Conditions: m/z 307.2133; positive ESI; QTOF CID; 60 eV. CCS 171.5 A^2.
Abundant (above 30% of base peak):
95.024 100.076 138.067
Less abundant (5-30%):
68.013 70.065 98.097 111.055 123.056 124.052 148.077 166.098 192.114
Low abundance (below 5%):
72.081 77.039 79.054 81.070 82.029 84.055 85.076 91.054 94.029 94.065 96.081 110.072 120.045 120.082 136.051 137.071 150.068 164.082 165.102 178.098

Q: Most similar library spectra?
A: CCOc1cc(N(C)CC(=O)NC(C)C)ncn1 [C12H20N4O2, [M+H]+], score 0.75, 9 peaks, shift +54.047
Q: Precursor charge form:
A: [M+H]+
Q: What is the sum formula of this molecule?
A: C16H26N4O2
Q: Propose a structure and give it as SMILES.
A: CCOc1cc(N2CCCC(CN3CCOCC3)C2)ncn1
